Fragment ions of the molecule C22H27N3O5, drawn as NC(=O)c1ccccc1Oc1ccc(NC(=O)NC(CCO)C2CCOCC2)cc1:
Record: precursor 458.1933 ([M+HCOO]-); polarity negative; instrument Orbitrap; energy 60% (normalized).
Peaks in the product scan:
41.9981/95 CNO-; 44.9977/14; 93.0341/100 C6H5O-; 107.0372/59 C6H5NO-; 110.0606/13 C6H8NO-; 120.0451/71 C7H6NO-; 133.0403/21 C7H5N2O-; 139.0760/30 C8H11O2-; 140.0713/41 C7H10NO2-; 184.0763/33 C12H10NO-; 209.0715/28 C13H9N2O-; 227.0824/93 C13H11N2O2-
